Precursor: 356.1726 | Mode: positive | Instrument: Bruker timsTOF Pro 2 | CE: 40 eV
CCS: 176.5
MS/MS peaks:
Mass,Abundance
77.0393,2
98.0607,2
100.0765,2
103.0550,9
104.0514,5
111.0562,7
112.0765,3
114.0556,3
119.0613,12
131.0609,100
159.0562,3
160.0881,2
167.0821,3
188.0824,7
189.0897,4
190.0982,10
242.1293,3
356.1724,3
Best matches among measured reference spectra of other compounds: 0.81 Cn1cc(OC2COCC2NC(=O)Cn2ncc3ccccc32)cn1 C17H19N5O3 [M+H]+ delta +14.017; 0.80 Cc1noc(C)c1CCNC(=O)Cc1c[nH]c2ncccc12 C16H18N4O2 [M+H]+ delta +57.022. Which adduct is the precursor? [M+H]+. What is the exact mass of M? 355.1644. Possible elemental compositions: C13H24F3N5OS (-0.1 ppm), C18H21N5O3 (+2.5 ppm), C18H29NO2S2 (+3.8 ppm), C18H21F4N3 (-5.2 ppm), C11H26N5O6P (+9.2 ppm); 45 CHNOPSFCl formulas within 10 ppm. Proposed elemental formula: C18H21N5O3. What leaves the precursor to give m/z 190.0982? C8H10N2O2. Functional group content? amide, benzene ring, pyrazole. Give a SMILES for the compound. CN(C(=O)Cn1cc2ccccc2n1)C1COCC1Oc1cnn(C)c1.
